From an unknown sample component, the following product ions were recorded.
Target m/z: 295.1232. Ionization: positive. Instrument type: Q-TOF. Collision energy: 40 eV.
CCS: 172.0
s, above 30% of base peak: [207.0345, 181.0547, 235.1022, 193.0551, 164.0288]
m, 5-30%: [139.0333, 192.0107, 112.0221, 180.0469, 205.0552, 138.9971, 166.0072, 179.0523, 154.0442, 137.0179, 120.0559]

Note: [M+H]+ assumed; M = 295.1232 - 1.0073 = 294.1159 Da.
The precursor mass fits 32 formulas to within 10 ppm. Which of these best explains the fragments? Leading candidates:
C13H18N4O2S +3.0 ppm, 100%
C12H20ClFN2O3 +4.3 ppm, 87%
C11H20FN2O4P +4.9 ppm, 87%
Highest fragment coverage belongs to C13H18N4O2S, which deviates by +3.0 ppm and has RDBE 7.
What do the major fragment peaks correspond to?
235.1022 C11H15N4S+, loss of C2H4O2
207.0345 C8H7N4OS+, loss of C5H12O
205.0552 C9H9N4S+, loss of C4H10O2
193.0551 C8H9N4S+, loss of C5H10O2
181.0547 C7H9N4S+, loss of C6H10O2
164.0288 C7H6N3S+, loss of C6H13NO2
139.0333 C6H7N2S+, loss of C7H12N2O2
Assigned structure CCCC(OC)C(=O)Nc1nc(-c2cnn(C)c2)cs1; molecular formula C13H18N4O2S.
